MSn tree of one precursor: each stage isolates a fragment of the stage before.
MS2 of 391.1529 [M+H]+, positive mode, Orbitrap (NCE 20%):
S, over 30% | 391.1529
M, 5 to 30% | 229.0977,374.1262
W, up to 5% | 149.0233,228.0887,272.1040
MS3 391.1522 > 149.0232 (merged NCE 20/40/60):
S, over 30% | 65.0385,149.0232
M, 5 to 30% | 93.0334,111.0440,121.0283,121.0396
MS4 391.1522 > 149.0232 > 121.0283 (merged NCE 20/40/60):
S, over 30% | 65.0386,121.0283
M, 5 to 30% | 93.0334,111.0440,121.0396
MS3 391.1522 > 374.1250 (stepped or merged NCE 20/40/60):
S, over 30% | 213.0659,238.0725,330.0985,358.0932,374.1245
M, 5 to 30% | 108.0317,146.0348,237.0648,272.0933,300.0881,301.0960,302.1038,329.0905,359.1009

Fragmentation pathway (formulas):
C20H19N6O3+ -(H3N)-> C20H16N5O3+
What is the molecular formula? C20H18N6O3
Compound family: Pyrimidines and pyrimidine derivatives
What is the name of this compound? BAY 61-3606
Please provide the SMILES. COc1ccc(-c2cc3nccn3c(Nc3ncccc3C(N)=O)n2)cc1OC
